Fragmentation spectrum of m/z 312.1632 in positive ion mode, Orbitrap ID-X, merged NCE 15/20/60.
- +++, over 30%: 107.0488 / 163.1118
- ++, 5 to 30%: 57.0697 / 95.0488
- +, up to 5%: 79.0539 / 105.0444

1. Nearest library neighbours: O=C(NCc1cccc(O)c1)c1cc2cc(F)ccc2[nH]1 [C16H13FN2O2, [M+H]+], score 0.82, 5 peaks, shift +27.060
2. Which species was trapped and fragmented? [M+H]+
3. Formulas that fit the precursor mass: C16H25NO3S (+1.3 ppm), C14H27F2NS2 (+2.0 ppm), C13H26FNO4S (-2.4 ppm); 13 CHNOPSFCl formulas within 5 ppm
4. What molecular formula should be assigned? C16H25NO3S
5. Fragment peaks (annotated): 163.1118 C11H15O+, 107.0488 C7H7O+, 95.0488 C6H7O+, 57.0697 C4H9+
6. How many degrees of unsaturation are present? 5
7. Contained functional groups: sulfone; secondary amine; benzene ring
8. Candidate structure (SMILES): CCCCOc1ccc(CNC2(C)CCS(=O)(=O)C2)cc1
